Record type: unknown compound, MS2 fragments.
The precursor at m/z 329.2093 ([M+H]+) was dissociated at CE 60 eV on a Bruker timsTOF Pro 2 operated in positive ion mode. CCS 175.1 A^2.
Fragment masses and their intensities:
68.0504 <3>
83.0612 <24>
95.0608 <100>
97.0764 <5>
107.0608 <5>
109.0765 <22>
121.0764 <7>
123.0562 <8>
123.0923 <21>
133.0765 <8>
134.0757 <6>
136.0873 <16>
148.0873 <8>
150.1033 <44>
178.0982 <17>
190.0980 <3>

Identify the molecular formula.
C17H24N6O
Tentative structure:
Cc1c[nH]nc1CNC1CCC(=O)N(C2CC2)C1c1nccn1C
